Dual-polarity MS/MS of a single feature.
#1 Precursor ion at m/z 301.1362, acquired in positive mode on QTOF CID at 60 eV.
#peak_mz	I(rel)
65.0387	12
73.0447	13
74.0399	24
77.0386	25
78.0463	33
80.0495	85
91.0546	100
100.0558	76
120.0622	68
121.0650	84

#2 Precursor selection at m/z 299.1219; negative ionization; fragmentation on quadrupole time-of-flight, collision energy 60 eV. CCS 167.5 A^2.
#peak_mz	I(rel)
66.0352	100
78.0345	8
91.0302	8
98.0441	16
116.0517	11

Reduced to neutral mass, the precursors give 300.1289 from 301.1362 as [M+H]+; 300.1292 from 299.1219 as [M-H]-.
{"formula": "C14H18F2N2O3", "fragments": "from the [M+H]+ precursor, 121.0650 C8H9O+; 120.0622 C5H8F2N+; 100.0558 C5H7FN+; 91.0546 C7H7+; 80.0495 C5H6N+", "smiles": "COc1cccc(CNC(=O)N2CC(F)(F)CC2CO)c1"}
